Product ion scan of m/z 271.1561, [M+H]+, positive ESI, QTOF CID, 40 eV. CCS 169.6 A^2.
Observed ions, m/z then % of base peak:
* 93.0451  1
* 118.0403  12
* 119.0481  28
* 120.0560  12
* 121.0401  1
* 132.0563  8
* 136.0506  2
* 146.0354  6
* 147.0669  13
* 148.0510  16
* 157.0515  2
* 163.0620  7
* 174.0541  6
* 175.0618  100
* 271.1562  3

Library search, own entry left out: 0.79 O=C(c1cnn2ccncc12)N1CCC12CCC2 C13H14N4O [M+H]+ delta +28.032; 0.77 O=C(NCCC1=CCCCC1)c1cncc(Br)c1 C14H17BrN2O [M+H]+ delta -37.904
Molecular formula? C15H18N4O
Elemental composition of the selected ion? C15H19N4O+
Structure, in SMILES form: O=C(c1cnc2[nH]cnc2c1)N1CCC1C1CCCC1
